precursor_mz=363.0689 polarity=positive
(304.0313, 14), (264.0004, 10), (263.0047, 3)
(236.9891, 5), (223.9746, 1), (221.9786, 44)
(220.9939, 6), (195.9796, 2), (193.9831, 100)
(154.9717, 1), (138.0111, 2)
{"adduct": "[M+H]+", "candidate_formulas": "C7H15ClF4N4O6 (0.0 ppm), C15H17Cl2F5 (-3.1 ppm), C16H15ClN4O2S (+3.3 ppm), C15H16F2O6S (-5.4 ppm), C10H16F2N2O8S (+5.7 ppm); 153 CHNOPSFCl formulas within 10 ppm", "formula": "C16H15ClN4O2S", "fragments": "304.0313 C14H11ClN3OS+; 264.0004 C11H7ClN3OS+; 193.9831 C9H5ClNS+", "groups": "amide; benzene ring; thiazole; aryl chloride", "smiles": "CC(=O)NC(C)(C)c1noc(-c2cnc(-c3ccccc3Cl)s2)n1", "instrument": "Bruker timsTOF Pro 2", "collision_energy": "40 eV", "ccs": "184.8"}
